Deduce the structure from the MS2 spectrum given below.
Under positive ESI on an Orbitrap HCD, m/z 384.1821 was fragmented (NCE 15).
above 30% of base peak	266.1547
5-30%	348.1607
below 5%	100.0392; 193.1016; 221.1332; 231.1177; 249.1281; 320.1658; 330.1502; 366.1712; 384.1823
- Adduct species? [M+H]+
- Enter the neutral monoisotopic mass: 383.1733
- Molecular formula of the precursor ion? C22H26NO5+
- Dominant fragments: 366.1712 C22H24NO4+, 348.1607 C22H22NO3+, 266.1547 C18H20NO+
- What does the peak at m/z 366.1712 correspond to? C22H24NO4+
- Losses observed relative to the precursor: H2O (water) to 366.1712, H4O2 (two waters) to 348.1607
- What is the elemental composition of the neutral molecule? C22H25NO5
- Unsaturation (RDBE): 11
- What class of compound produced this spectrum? Biphenyls and derivatives
- Substructures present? carboxylic acid; amide; benzene ring
- Canonical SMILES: CC(CC(Cc1ccc(-c2ccccc2)cc1)NC(=O)CCC(=O)O)C(=O)O
- Record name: Sacubitrilat
